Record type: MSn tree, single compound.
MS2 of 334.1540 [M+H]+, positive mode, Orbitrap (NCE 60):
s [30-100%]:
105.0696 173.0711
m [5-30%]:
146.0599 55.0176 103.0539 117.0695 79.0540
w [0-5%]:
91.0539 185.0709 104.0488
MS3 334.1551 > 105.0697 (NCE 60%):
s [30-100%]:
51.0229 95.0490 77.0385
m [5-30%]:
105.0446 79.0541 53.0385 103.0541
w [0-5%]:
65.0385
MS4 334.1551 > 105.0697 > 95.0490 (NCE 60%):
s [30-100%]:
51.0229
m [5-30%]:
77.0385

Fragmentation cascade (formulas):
C20H20N3O2+ -(C12H11N3O2)-> C8H9+
Q: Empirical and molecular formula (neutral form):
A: C20H19N3O2
Q: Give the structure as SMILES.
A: CC(NC(=O)Cn1cnc(-c2ccccc2)cc1=O)c1ccccc1
